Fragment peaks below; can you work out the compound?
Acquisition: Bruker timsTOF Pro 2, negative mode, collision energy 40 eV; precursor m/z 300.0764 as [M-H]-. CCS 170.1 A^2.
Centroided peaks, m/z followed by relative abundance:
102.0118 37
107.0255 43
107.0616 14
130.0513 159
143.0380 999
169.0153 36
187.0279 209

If [M-H]- is correct, the neutral compound is 300.0764 + 1.0073 = 301.0837 Da.
Considering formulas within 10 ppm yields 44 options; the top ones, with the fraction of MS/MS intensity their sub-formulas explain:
C12H16ClN3O4 +2.5 ppm, 100%
C11H16N3O5P +3.1 ppm, 100%
C9H18F2N3O2PS +3.8 ppm, 100%
C13H11N5O4 +8.5 ppm, 100%
C15H12FN3O3 -8.6 ppm, 100%
Equally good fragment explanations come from C12H16ClN3O4 and C13H11N5O4. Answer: C12H16ClN3O4, with +2.5 ppm error and RDBE 6.
Main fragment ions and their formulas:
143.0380 C6H8ClN2-, loss of C6H7NO4
130.0513 C5H8NO3-, loss of C7H7ClN2O
The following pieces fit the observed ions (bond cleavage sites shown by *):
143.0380 *Cn1nc(C)c(Cl)c1C
130.0513 *N1CCOCC1C(=O)O
Formula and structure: C12H16ClN3O4; Cc1nn(CC(=O)N2CCOCC2C(=O)O)c(C)c1Cl
